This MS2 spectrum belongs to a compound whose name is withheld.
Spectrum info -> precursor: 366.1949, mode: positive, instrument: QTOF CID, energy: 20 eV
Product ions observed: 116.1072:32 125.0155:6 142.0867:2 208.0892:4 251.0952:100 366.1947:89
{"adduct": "[M+H]+", "formula": "C19H28ClN3O2", "smiles": "COCC1CCN(C(=O)NC2CCN(Cc3ccc(Cl)cc3)CC2)C1"}
